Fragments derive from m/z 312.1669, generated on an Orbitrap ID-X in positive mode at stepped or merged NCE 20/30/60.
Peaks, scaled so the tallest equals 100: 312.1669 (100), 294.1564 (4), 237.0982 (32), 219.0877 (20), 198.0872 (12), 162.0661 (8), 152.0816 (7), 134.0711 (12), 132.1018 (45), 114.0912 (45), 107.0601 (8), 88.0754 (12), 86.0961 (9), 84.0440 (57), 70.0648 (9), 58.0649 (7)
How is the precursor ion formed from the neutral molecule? [M+H]+
Q: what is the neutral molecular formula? C13H21N5O4
Which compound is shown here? Xanthinol
Q: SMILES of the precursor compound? CN(CCO)CC(O)Cn1cnc2c1c(=O)n(C)c(=O)n2C
